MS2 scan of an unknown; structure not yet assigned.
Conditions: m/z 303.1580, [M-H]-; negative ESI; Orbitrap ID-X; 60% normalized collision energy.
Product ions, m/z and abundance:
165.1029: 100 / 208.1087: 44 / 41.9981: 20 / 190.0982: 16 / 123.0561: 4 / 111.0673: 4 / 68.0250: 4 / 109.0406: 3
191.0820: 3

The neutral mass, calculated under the [M-H]- assumption, is 303.1580 + 1.0073 = 304.1653 Da.
Formula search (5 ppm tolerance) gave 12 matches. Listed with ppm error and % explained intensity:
C14H20N6O2 +1.7 ppm, 100%
C11H21FN6O3 -2.1 ppm, 91%
C12H25N4O3P -3.8 ppm, 91%
C13H25ClN4O2 -4.4 ppm, 69%
Given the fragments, C14H20N6O2 is the most plausible formula (+1.7 ppm; RDBE 8).
Working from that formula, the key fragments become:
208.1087 C10H14N3O2-, loss of C4H5N3
190.0982 C10H12N3O-, loss of C4H7N3O
165.1029 C9H13N2O-, loss of C5H6N4O
111.0673 C4H7N4-, loss of C10H12N2O2
68.0250 C2H2N3-, loss of C12H17N3O2
41.9981 CNO-, loss of C13H19N5O; cyanate
Substructure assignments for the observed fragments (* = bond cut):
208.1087 *NC(=O)c1c(C)nc(C(C)(C)C)[nH]c1=O
165.1029 *c1c(C)nc(C(C)(C)C)[nH]c1=O
111.0673 *NC(C)c1ncn[nH]1
68.0250 *c1ncn[nH]1
The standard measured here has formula C14H20N6O2 and structure Cc1nc(C(C)(C)C)[nH]c(=O)c1C(=O)NC(C)c1ncn[nH]1.
